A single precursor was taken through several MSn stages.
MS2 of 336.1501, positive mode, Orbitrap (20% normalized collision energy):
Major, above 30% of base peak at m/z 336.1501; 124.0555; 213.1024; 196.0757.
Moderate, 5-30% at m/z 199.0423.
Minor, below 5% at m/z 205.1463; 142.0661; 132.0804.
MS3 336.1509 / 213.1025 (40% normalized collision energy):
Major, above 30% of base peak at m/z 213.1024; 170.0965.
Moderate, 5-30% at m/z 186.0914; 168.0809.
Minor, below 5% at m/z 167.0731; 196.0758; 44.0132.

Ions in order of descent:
C20H19FN3O+, minus C7H6FN gives C13H13N2O+
ADDUCT: [M+H]+
FORMULA: C20H18FN3O
SMILES: c1ccc(C)cc1-c1cncc(C(=O)NC(C)c2ncccc2F)c1
